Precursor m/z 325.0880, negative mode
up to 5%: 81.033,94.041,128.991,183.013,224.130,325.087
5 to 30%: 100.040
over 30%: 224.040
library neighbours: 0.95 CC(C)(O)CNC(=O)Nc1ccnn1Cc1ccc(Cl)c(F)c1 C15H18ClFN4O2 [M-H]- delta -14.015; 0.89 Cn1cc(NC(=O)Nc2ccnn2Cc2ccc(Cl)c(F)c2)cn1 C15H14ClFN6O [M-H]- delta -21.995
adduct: [M-H]-
candidate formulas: C17H17F3OS (+0.2 ppm), C15H14N6OS (+0.9 ppm), C14H16ClFN4O2 (+2.1 ppm), C13H16FN4O3P (+2.7 ppm), C10H20FN4O3PS (-7.7 ppm); 73 CHNOPSFCl formulas within 10 ppm
formula: C14H16ClFN4O2
smiles: CC(CO)NC(=O)Nc1ccnn1Cc1ccc(Cl)c(F)c1
instrument: Bruker timsTOF Pro 2
collision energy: 20 eV
ccs: 174.9
